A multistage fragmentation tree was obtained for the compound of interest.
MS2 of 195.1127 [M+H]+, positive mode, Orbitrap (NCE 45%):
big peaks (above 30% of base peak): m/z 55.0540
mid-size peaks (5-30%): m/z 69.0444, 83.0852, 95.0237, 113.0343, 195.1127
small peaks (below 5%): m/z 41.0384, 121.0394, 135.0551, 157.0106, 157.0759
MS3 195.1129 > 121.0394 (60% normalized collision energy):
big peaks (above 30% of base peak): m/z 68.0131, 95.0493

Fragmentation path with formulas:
C10H15N2O2+ -(C4H10O)-> C6H5N2O+
1. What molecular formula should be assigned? C10H14N2O2
2. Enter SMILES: O=C(O)c1cn[nH]c1C1CCCCC1
